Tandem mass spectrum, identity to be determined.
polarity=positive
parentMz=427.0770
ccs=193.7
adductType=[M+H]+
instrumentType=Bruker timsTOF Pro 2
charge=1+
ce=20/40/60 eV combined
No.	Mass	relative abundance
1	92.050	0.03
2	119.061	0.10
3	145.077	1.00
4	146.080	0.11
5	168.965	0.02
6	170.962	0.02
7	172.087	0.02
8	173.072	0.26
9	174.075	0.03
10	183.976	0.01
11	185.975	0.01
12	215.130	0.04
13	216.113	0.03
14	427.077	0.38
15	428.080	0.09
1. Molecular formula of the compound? C20H19BrN4O2
2. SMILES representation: Cc1cccn2cc(CC(=O)N3CCNC(=O)C3c3ccc(Br)cc3)nc12
3. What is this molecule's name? 3-(4-bromophenyl)-4-(2-{8-methylimidazo[1,2-a]pyridin-2-yl}acetyl)piperazin-2-one
